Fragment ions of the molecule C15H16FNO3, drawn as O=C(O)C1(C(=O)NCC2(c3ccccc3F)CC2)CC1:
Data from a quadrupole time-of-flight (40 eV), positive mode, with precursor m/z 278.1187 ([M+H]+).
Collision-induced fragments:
{"mz": [166.1035,149.0770,147.0610,134.0537,121.0456,113.0244,109.0458,95.0141], "h": [117,438,130,134,148,135,1000,116]}
